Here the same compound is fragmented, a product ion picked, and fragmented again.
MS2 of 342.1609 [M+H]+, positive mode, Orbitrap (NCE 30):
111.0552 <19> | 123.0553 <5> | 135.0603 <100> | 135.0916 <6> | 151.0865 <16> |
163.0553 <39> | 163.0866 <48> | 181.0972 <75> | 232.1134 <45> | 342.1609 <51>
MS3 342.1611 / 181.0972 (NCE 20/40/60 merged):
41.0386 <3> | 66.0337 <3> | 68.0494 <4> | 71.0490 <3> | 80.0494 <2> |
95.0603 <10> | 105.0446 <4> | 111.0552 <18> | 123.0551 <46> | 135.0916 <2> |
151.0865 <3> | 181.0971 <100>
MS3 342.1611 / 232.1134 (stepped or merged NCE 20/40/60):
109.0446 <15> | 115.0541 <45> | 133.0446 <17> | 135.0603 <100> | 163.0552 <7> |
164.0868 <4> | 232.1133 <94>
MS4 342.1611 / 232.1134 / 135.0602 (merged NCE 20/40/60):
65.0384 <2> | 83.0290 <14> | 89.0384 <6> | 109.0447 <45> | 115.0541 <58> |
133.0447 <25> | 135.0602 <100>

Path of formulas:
C19H21FN3O2+, minus C5H6N2O gives C14H15FNO+, minus C5H7NO gives C9H8F+
1. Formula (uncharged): C19H20FN3O2
2. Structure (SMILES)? Cc1ccc(=O)n(CC2CN(C(=O)C3(c4ccc(F)cc4)CC3)C2)n1
